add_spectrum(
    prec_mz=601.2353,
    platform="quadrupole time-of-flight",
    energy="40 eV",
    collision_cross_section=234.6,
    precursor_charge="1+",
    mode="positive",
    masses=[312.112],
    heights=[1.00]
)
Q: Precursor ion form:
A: [2M+Na]+
Q: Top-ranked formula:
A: C15H16FN3O2
